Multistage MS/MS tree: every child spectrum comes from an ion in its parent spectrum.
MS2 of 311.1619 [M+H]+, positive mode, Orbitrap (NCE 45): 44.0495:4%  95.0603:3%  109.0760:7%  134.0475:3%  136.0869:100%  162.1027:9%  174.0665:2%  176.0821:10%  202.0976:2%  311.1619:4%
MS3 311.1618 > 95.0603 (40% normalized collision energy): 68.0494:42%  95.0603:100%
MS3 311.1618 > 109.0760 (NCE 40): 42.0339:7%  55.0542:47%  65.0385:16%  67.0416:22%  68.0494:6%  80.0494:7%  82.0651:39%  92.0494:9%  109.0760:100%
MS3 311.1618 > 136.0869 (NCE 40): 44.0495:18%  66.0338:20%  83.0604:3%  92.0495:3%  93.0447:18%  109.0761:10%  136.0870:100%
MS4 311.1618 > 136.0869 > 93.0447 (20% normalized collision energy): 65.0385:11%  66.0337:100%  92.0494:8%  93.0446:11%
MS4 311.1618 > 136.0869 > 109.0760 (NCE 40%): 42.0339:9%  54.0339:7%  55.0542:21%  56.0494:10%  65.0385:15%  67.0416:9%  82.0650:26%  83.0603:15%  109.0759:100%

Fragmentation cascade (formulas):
C16H19N6O+ -(C11H12N4O)-> C5H7N2+
C16H19N6O+ -(C9H9N3O)-> C7H10N3+ -(C2H5N)-> C5H5N2+
C16H19N6O+ -(C9H9N3O)-> C7H10N3+ -(CHN)-> C6H9N2+
1. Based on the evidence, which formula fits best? C16H18N6O
2. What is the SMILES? N1(c2ncncc2C)CCN(c2cccc3[nH]c(=O)[nH]c23)CC1
